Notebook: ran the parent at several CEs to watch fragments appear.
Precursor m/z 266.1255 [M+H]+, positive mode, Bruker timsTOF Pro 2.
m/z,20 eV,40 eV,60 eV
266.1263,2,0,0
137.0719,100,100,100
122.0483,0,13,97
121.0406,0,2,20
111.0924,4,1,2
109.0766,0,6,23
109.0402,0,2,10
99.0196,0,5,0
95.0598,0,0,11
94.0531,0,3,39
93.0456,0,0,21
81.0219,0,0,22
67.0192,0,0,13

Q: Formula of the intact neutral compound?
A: C11H15N5O3
Q: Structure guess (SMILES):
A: CCc1c(C(=O)N(C)Cc2noc(O)n2)cnn1C
